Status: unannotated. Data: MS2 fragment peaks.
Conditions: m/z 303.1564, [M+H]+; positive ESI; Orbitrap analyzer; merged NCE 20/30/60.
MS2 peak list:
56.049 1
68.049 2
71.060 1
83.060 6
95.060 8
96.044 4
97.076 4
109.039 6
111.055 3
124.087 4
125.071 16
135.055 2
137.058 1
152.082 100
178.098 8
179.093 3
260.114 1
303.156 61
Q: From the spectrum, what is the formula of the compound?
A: C14H18N6O2
Q: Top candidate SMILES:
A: COc1ccnc(N2CCN(c3nccn(C)c3=O)CC2)n1
